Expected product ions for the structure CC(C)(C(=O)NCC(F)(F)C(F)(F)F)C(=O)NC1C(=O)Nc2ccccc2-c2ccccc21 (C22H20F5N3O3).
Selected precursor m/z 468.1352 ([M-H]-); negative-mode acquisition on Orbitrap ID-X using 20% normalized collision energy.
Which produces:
52.0139 Th / 2, 128.0127 Th / 4 C3H2F4N-, 156.0466 Th / 2 C7H7FNO2-, 198.0544 Th / 3 C7H8F4NO-, 223.0874 Th / 5, 249.0661 Th / 12, 293.1286 Th / 8, 318.0675 Th / 3, 319.1076 Th / 11, 448.1276 Th / 10 C22H18F4N3O3-, 468.1334 Th / 100 C22H19F5N3O3-
